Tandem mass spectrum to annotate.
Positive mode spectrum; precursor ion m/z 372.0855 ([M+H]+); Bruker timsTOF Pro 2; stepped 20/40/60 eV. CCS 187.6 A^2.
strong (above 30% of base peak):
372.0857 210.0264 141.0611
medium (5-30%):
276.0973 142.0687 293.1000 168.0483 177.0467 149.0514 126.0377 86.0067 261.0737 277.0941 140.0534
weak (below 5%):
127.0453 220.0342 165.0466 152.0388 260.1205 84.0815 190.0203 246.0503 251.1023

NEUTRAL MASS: 371.0774
FORMULA: C15H18FN3O3S2
GROUPS: amide; aniline nitrogen; sulfonamide; benzene ring; thiazole; aryl fluoride
SMILES: N(C(=O)c1cnc(C(C)(C)C)s1)c1ccc(F)cc1NS(C)(=O)=O
